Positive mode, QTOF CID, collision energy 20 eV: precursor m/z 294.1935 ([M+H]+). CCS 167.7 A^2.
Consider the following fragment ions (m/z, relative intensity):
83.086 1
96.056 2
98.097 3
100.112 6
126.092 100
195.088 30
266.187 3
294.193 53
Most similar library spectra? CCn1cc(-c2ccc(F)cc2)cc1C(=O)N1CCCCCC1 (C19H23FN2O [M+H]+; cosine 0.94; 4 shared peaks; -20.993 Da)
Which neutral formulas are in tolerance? C13H28ClN3O2 (-2.7 ppm), C14H23N5O2 (+3.6 ppm), C9H24ClN9 (+6.5 ppm), C13H27NO6 (+8.1 ppm); 9 CHNOPSFCl formulas within 10 ppm
Which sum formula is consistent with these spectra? C14H23N5O2
Looking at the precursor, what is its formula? C14H24N5O2+
Annotate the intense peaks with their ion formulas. 195.088 C8H11N4O2+, 126.092 C7H12NO+, 100.112 C6H14N+, 98.097 C6H12N+
Precursor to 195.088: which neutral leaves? C6H13N
SMILES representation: COC1CN(C(=O)N2CCCCC2C)CC1c1c[nH]nn1
